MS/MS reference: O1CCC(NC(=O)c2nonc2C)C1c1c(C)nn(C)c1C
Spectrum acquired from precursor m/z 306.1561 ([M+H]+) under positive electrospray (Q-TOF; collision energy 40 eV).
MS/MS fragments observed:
| M/Z | intensity |
| ----- | ----- |
| 111.0921 | 1.00 |
| 112.0396 | 0.27 |
| 123.0919 | 0.06 |
| 139.0508 | 0.17 |
| 222.1242 | 0.17 |
| 249.1354 | 0.28 |
Collision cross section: 171.9
